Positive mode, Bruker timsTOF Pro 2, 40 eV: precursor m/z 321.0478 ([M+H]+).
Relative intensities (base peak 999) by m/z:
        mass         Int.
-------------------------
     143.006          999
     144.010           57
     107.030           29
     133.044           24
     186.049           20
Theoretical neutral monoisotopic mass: 320.0398. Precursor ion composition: C12H15ClFN2O3S+. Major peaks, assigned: 143.006 C7H5ClF+. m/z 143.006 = C7H5ClF+. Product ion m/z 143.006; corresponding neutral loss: C5H10N2O3S. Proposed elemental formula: C12H14ClFN2O3S. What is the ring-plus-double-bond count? 6. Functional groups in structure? lactam; sulfonamide; benzene ring; piperazine; aryl fluoride; aryl chloride. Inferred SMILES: CC1C(=O)NCCN1S(=O)(=O)Cc1ccc(F)c(Cl)c1.
